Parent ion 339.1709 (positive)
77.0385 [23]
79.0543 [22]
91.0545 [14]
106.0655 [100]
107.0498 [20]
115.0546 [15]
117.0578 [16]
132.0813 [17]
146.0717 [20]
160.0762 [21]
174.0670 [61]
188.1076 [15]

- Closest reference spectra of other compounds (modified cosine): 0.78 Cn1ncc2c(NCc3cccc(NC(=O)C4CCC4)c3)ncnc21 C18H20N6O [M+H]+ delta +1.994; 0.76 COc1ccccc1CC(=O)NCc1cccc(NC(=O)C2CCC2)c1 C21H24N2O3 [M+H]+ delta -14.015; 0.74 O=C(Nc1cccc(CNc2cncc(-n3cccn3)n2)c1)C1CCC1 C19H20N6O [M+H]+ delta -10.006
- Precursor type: [M+H]+
- neutral_monoisotopic_mass: 338.1630
- Formulas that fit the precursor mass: C11H24FN6O3P (+1.4 ppm), C20H22N2O3 (+1.7 ppm), C10H20F2N8O3 (+2.9 ppm), C19H27ClO3 (-3.7 ppm), C12H27ClN6OS (-5.7 ppm); 44 CHNOPSFCl formulas within 10 ppm
- What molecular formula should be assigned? C20H22N2O3
- Structure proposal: c1(CNC(=O)Cc2ccccc2O)cccc(NC(=O)C2CCC2)c1
- Instrument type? Bruker timsTOF Pro 2
- Collision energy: 60 eV
- CCS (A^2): 182.1
